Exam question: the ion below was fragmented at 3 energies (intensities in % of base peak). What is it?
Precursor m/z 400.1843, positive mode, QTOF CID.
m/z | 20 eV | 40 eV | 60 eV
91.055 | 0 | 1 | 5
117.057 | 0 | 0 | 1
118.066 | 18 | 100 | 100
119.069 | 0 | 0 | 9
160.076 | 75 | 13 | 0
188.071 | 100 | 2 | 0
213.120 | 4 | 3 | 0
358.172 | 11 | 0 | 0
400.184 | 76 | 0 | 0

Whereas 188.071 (C11H10NO2+) is the most intense fragment under gentle conditions, 118.066 (C8H8N+) prevails under harsh ones.
Q: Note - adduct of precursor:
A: [M+H]+
Q: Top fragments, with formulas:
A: 358.172 C20H22F2N3O+, 188.071 C11H10NO2+, 118.066 C8H8N+
Q: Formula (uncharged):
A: C22H23F2N3O2
Q: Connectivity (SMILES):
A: CC(=O)N1c2ccccc2CC1C(=O)N1CCCN(c2ccc(F)c(F)c2)CC1
